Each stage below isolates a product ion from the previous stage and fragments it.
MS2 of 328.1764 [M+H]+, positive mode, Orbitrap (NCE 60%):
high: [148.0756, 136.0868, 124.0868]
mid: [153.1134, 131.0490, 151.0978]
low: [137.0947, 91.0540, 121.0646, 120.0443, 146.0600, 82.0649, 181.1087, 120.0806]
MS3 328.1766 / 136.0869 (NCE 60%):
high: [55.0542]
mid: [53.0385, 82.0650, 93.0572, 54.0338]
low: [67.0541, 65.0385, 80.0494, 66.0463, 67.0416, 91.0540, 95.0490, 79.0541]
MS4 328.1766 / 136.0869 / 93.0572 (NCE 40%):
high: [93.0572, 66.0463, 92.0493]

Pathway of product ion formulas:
C17H22N5O2+, minus C10H12N2O2 gives C7H10N3+, minus CH3N2 gives C6H7N+
FORMULA	C17H21N5O2
SMILES	O=C(NCc1nnc2n1CCCC2)C1NCCOc2ccccc21
